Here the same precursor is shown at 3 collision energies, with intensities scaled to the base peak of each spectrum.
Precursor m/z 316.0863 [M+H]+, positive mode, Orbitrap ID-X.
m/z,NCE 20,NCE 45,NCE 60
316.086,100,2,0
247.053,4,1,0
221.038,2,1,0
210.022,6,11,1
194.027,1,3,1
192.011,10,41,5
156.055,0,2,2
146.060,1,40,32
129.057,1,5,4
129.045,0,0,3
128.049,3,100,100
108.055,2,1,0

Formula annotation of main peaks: 192.011 C9H6NO2S+. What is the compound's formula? C14H13N5O2S. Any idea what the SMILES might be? O=S(=O)(c1cccc2cccnc12)N1CC(n2nccn2)C1.
